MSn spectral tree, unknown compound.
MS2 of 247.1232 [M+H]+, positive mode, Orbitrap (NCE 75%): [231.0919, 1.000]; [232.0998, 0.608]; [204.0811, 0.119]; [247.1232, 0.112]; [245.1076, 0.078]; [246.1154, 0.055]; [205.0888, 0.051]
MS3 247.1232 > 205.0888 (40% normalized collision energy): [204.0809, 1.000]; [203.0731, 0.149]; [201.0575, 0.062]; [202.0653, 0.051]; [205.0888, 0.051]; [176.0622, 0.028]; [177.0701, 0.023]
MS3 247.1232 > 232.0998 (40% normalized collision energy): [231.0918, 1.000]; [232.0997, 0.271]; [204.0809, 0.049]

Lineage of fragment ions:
C17H15N2+ -(C2H4N)-> C15H11N+
C17H15N2+ -(CH3)-> C16H12N2+
FORMULA: C17H14N2
NP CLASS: Alkaloids; Tryptophan alkaloids
SMILES: c12[nH]c3ccccc3c1c(C)c1cnccc1c2C
NAME: ellipticine
